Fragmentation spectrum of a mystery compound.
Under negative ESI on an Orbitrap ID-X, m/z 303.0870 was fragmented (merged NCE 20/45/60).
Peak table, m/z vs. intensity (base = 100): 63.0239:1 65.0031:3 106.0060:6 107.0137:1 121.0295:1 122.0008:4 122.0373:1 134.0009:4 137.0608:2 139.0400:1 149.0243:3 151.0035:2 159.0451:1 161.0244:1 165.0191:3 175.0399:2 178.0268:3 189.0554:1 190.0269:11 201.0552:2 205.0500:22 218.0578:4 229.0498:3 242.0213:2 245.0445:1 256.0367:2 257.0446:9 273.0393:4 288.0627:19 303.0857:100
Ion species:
[M-H]-
So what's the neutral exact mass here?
304.0947
What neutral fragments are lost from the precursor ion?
CH3 (a methyl radical) to 288.0627
Anyone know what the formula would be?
C16H16O6
Sum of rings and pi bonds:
9
To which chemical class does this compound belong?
Organoheterocyclic compounds > Benzofurans
Contained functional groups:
ketone, phenol, methoxy, benzene ring
Resolved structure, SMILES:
COC1=CC(=O)CC(C)C12Oc1cc(OC)cc(O)c1C2=O
